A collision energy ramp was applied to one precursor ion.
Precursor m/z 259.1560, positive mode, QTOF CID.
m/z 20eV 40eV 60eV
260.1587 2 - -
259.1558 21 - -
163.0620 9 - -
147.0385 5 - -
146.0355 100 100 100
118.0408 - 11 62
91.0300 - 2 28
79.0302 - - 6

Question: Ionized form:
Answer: [M+H]+
Question: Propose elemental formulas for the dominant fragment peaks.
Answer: 146.0355 C7H4N3O+, 118.0408 C6H4N3+
Question: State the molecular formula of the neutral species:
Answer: C14H18N4O
Question: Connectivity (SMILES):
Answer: CC1CCCCC1NC(=O)c1cnn2cccnc12
